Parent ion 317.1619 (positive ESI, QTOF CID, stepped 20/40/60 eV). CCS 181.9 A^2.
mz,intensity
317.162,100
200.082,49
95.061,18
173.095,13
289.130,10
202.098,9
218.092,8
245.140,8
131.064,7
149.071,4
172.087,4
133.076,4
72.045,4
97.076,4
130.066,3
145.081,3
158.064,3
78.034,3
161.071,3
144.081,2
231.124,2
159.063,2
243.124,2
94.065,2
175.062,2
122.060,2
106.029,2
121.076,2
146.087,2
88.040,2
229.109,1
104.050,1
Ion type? [M+H]+
Provide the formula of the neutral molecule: C16H20N4O3
RDBE: 9
Structure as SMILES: C(C(=O)OCC)N(C)C(=O)c1ccc(-n2nc(C)cc2C)nc1
Which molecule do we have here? ethyl 2-{1-[6-(3,5-dimethyl-1H-pyrazol-1-yl)pyridin-3-yl]-N-methylformamido}acetate
